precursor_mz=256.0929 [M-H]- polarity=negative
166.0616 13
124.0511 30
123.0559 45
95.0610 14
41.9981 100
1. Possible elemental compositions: C11H16FN3OS (+1.4 ppm), C10H18ClF2NO2 (+3.0 ppm), C8H17F2N3O2S (-3.0 ppm), C9H18F2NO3P (+3.7 ppm), C10H15N3O5 (-3.9 ppm); 7 CHNOPSFCl formulas within 5 ppm
2. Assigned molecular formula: C10H15N3O5
3. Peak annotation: 124.0511 C5H6N3O-, 123.0559 C6H7N2O-, 41.9981 CNO-
4. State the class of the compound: Nucleosides, nucleotides, and analogues > Pyrimidine nucleosides
5. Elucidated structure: Cc1cn(C2OC(CO)C(O)C2O)c(=O)nc1N
6. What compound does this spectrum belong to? 5-Methylcytidine
7. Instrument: Orbitrap ID-X
8. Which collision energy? NCE 30
